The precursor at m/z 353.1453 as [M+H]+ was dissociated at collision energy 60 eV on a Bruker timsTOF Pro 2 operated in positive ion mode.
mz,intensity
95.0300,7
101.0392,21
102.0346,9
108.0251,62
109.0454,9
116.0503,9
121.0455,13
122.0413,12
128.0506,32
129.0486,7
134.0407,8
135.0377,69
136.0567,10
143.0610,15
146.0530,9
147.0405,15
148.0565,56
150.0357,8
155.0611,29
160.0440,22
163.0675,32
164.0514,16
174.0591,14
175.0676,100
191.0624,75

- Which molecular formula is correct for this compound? C16H21FN4O2S
- Connectivity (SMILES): Cc1cnn(-c2ccc(S(=O)(=O)N3CCC(CN)CC3)cc2F)c1
